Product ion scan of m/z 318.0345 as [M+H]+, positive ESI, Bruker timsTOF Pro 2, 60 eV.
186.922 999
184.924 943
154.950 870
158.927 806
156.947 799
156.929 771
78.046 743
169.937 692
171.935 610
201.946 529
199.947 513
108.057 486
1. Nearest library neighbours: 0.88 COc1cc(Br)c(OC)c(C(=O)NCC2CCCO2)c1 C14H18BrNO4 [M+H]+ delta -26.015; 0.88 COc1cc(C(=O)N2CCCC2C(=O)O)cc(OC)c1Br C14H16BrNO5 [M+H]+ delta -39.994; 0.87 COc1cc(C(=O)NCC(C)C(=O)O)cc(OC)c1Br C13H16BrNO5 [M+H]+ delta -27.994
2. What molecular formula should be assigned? C12H16BrNO4
3. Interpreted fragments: 199.947 C7H5BrO2+; 169.937 C6H3BrO+; 154.950 C6H4Br+
4. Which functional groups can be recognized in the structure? amide; alcohol; methoxy; benzene ring; aryl bromide
5. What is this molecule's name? 4-bromo-N-(3-hydroxypropyl)-3,5-dimethoxybenzamide
6. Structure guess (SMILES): COc1cc(C(=O)NCCCO)cc(OC)c1Br
